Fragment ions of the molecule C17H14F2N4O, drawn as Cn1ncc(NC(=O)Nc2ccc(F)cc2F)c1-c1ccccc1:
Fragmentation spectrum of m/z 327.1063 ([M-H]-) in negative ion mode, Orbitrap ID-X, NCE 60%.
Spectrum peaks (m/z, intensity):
m/z: 88.019, 108.025, 128.031
Intensity: 28, 25, 100
label: C6H2N-, C6H3FN-, C6H4F2N-
